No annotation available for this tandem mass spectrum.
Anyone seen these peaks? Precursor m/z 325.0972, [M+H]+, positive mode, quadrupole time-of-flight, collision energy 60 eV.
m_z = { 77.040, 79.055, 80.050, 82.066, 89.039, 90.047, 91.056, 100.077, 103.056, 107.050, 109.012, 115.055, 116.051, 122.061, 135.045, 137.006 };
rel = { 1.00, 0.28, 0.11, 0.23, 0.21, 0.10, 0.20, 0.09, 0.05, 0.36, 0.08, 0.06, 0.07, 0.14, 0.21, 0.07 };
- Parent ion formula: C13H17N4O4S+
- For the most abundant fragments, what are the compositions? 135.045 C8H7O2+; 109.012 C6H5S+; 107.050 C7H7O+; 91.056 C7H7+; 90.047 C7H6+; 89.039 C7H5+; 79.055 C6H7+; 77.040 C6H5+
- Telltale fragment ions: 77.040 = phenyl
- Which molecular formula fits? C13H16N4O4S
- Identify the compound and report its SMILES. CCn1cc(CNS(=O)(=O)c2cc(C)cc(C(=O)O)c2)nn1
- Name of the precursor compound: 3-{[(1-ethyl-1H-1,2,3-triazol-4-yl)methyl]sulfamoyl}-5-methylbenzoic acid
